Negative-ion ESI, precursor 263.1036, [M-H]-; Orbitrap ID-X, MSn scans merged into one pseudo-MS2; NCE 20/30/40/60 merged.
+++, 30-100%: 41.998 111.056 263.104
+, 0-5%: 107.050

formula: C13H16N2O4
fragments: 111.056 C5H7N2O-, 107.050 C7H7O-, 41.998 CNO-
rdbe: 7
smiles: C(=O)(O)C1CN(C(=O)OCc2ccccc2)CCN1
